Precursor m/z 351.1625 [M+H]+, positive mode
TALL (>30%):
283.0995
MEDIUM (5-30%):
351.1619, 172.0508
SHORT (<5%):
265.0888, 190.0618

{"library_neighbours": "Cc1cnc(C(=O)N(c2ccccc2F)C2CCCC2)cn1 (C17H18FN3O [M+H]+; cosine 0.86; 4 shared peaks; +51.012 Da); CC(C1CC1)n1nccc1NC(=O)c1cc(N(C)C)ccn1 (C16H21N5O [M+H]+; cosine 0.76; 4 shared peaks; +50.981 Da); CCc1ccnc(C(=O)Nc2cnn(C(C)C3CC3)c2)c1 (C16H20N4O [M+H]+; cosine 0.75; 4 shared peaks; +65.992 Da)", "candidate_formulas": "C19H24ClFN2O (-2.6 ppm), C20H19FN4O (+2.7 ppm), C12H26F3N2O4P (-8.6 ppm); 61 CHNOPSFCl formulas within 10 ppm", "formula": "C20H19FN4O", "fragments": "283.0995 C15H12FN4O+, 172.0508 C9H6N3O+", "groups": "amide, benzene ring, aryl fluoride", "name": "N-cyclopentyl-N-(3-fluorophenyl)-1-phenyl-1H-1,2,4-triazole-3-carboxamide", "smiles": "O=C(c1ncn(-c2ccccc2)n1)N(c1cccc(F)c1)C1CCCC1", "instrument": "Bruker timsTOF Pro 2", "collision_energy": "20 eV", "ccs": "181.1"}
